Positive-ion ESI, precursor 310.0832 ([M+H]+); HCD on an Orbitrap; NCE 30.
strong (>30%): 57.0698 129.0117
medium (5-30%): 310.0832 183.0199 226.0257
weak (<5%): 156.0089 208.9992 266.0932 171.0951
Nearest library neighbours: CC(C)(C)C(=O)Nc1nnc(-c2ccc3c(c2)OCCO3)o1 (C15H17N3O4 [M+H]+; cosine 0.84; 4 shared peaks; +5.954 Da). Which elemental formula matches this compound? C11H14F3N3O2S. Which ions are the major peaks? 226.0257 C6H7F3N3OS+; 183.0199 C5H6F3N2S+; 129.0117 C4H5N2OS+; 57.0698 C4H9+. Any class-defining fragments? 57.0698 = butyl cation. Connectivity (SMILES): CC(C)(C)C(=O)NC1(C(F)(F)F)N=C2SCCN2C1=O.
